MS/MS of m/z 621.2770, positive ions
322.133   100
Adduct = [2M+Na]+
Formula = C17H18FN3O
Fragments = 322.133 C17H18FN3NaO+
Instrument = Bruker timsTOF Pro 2
Collision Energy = stepped 20/40/60 eV
Ccs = 236.4
